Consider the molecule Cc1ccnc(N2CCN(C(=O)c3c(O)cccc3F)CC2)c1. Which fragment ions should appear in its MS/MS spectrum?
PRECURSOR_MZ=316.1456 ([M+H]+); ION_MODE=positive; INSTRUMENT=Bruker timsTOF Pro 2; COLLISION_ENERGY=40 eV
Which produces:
92.0500=3% | 109.0767=5% | 135.0921=100% | 139.0195=19% | 161.1078=7% | 178.1344=38%
